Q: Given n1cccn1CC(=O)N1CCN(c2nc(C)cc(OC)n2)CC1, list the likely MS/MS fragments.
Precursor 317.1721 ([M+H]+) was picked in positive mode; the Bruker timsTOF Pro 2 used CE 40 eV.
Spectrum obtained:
peak_list = [(72.0445, 10), (81.0447, 66), (83.0605, 3), (84.0444, 4), (95.0603, 8), (109.0397, 13), (109.0759, 2), (123.0557, 11), (140.0825, 16), (151.0742, 3), (152.0824, 21), (164.0821, 4), (166.0982, 100), (178.0975, 7), (180.0775, 6), (192.1133, 16), (207.1243, 9), (209.1404, 23), (219.1231, 3), (221.1397, 5)]
